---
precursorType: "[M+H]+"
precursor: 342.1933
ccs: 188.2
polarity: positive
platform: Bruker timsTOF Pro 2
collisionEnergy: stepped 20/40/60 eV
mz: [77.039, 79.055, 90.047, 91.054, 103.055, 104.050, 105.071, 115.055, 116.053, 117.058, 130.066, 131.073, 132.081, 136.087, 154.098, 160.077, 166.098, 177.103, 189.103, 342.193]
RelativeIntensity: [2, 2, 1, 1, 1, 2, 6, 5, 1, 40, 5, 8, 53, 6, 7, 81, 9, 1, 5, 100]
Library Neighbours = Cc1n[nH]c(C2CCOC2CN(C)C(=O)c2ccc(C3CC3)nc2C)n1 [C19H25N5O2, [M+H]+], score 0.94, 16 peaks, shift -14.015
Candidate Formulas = C10H25ClFN9O (+1.6 ppm), C18H23N5O2 (+2.5 ppm), C16H33Cl2NO2 (-8.2 ppm), C16H22F3N5 (+9.7 ppm); 32 CHNOPSFCl formulas within 10 ppm
Formula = C18H23N5O2
Precursor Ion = C18H24N5O2+
Fragments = 166.098 C8H12N3O+, 160.077 C10H10NO+, 132.081 C9H10N+, 131.073 C9H9N+, 117.058 C8H7N+
Smiles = Cc1nnc(C2OCCC2CNC(=O)c2ccc(C3CC3)nc2C)[nH]1
Name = 6-cyclopropyl-2-methyl-N-{[(2S,3S)-2-(5-methyl-4H-1,2,4-triazol-3-yl)oxolan-3-yl]methyl}pyridine-3-carboxamide
